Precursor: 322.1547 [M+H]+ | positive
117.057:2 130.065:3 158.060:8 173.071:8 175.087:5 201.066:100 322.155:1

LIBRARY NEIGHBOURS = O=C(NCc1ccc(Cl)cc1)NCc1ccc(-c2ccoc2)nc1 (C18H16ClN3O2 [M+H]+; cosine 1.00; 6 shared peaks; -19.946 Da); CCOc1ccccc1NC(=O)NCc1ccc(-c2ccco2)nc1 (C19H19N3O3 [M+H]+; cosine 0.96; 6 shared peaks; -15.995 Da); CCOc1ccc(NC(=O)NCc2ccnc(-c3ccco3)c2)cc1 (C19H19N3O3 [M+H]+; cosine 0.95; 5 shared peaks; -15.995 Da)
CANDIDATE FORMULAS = C19H19N3O2 (-0.9 ppm), C14H20ClN7 (+1.7 ppm), C13H25Cl2N5 (-4.0 ppm), C16H20FN3O3 (-4.5 ppm); 17 CHNOPSFCl formulas within 5 ppm
FORMULA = C19H19N3O2
FRAGMENTS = 201.066 C11H9N2O2+, 175.087 C10H11N2O+, 173.071 C10H9N2O+, 158.060 C10H8NO+
SMILES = O=C(NCCc1ccccc1)NCc1ccc(-c2ccco2)nc1
INSTRUMENT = Orbitrap ID-X
COLLISION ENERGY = NCE 45
